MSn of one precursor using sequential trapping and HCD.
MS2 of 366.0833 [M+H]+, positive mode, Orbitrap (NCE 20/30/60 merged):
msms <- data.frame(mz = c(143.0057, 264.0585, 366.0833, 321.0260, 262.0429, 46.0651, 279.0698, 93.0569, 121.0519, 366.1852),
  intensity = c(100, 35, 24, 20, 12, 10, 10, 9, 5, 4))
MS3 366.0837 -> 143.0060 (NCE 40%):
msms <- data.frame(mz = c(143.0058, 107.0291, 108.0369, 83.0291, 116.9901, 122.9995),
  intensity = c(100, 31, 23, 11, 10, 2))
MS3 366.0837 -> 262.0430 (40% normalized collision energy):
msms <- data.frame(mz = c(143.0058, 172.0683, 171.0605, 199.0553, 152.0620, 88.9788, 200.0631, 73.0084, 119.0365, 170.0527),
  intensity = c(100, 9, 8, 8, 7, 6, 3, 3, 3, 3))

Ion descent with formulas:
C17H18ClFN3OS+ -(C10H13N3OS)-> C7H5ClF+
C17H18ClFN3OS+ -(C3H8N2S)-> C14H10ClFNO+
Which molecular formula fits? C17H17ClFN3OS. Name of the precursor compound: 3-[(2-chloro-6-fluorobenzyl)oxy]benzaldehyde N-ethylthiosemicarbazone. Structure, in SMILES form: CCNC(=S)NN=Cc1cccc(OCc2c(F)cccc2Cl)c1.
